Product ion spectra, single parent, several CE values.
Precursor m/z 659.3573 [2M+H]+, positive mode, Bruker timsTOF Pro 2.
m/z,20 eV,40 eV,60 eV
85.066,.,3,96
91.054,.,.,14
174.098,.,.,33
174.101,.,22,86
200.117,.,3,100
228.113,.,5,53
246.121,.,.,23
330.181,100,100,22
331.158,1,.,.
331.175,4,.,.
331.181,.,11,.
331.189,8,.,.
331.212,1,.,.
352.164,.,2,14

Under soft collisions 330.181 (C18H24N3O3+) leads; under hard collisions 200.117 (C12H14N3+) leads.
fragments: 330.181 C18H24N3O3+, 228.113 C13H14N3O+, 200.117 C12H14N3+, 174.101 C10H12N3+, 91.054 C7H7+, 85.066 C5H9O+
formula: C18H23N3O3
smiles: Cc1ccccc1-c1cc(NC(=O)C(C)OCC2CCCO2)[nH]n1
name: N-[3-(2-methylphenyl)-1H-pyrazol-5-yl]-2-[(oxolan-2-yl)methoxy]propanamide
